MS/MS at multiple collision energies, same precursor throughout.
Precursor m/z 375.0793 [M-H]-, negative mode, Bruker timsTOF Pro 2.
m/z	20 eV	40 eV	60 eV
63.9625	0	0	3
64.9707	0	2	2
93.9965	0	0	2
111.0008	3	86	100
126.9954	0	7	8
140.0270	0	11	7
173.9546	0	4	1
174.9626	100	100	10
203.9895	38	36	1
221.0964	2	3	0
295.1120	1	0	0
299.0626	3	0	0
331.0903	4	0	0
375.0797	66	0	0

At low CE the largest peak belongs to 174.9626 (C6H4ClO2S-); by high CE, 111.0008 (C6H4Cl-) is largest.
Fragments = 203.9895 C7H7ClNO2S-, 174.9626 C6H4ClO2S-, 111.0008 C6H4Cl-
Formula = C15H21ClN2O5S
Smiles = COC1CC(CN(C)S(=O)(=O)c2ccc(C(=O)O)cc2Cl)N(C)C1
